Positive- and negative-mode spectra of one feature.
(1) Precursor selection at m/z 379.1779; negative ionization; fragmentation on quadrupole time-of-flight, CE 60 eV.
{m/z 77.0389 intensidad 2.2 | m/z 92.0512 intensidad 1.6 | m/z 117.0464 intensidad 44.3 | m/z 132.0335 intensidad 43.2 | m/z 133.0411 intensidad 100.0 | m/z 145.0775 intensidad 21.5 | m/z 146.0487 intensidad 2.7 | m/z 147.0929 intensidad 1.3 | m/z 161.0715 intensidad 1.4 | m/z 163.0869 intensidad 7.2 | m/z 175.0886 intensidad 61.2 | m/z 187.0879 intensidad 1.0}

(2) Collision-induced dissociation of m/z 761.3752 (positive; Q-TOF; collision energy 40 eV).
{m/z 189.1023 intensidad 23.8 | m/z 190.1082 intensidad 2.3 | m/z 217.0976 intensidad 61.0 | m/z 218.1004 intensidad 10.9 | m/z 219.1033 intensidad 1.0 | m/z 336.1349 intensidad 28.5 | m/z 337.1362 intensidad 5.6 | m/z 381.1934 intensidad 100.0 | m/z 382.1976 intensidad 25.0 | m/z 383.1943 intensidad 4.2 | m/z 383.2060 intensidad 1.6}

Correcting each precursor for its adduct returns 380.1852 from 379.1779 as [M-H]-, 380.1840 from 761.3752 as [2M+H]+.
{"formula": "C21H24N4O3", "fragments": "from the [2M+H]+ precursor, 381.1934 C21H25N4O3+, 336.1349 C19H18N3O3+, 217.0976 C12H13N2O2+, 189.1023 C11H13N2O+", "smiles": "CCCn1c(=O)n(CC(=O)Nc2cccc(C(=O)N(C)C)c2)c2ccccc21"}
